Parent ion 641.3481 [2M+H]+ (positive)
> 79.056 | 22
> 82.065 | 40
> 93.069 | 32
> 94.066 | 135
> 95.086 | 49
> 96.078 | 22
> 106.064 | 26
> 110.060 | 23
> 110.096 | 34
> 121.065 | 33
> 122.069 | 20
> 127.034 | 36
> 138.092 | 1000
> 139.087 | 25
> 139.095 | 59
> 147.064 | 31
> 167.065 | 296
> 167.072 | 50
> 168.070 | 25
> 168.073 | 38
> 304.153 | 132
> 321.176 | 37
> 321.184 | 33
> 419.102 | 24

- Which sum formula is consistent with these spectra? C18H22F2N2O
- Compound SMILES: O=C1CCC(NC2CC(c3cc(F)cc(F)c3)C2)C2(CCC2)N1
- Instrument: Bruker timsTOF Pro 2
- Which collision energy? 60 eV
- CCS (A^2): 251.3
